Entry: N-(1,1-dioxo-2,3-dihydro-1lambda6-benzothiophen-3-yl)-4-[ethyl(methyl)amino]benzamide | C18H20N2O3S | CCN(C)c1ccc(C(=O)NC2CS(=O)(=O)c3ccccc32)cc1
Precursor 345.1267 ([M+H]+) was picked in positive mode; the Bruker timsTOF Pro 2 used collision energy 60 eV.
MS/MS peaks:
>30%: 106.0656 [C7H8N+] 134.0605 [C8H8NO+]
5-30%: 77.0392 [C6H5+] 79.0548 [C6H7+] 93.0577 [C6H7N+] 103.0547 [C8H7+] 120.0810 [C8H10N+] 148.0760 [C9H10NO+]
<5%: 92.0511 [C6H6N+] 120.0447 [C7H6NO+] 133.0770 [C8H9N2+] 208.1016
